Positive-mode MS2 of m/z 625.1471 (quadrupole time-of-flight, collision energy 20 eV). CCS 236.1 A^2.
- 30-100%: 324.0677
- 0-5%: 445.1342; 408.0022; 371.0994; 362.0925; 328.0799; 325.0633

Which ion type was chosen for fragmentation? [2M+Na]+
What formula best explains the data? C13H16FNO4S
Can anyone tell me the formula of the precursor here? C26H32F2N2NaO8S2+
